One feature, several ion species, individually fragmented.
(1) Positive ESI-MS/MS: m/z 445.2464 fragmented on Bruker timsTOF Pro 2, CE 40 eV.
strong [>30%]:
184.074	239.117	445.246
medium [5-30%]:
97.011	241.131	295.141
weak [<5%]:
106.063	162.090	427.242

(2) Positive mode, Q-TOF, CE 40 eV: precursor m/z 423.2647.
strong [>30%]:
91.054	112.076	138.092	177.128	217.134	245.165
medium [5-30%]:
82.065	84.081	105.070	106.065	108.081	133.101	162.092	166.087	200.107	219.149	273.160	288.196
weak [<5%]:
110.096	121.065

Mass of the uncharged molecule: 422.2572 from 445.2464 as [M+Na]+, 422.2574 from 423.2647 as [M+H]+.
Formula: C26H34N2O3
Fragments: from the [M+Na]+ precursor, 295.141 C16H20N2NaO2+, 241.131 C13H18N2NaO+, 239.117 C15H15N2O+, 184.074 C10H11NNaO+
Smiles: CC(Oc1cccc(C(C)(C)C)c1)C(=O)N1CCC(C(=O)NCc2ccccc2)CC1
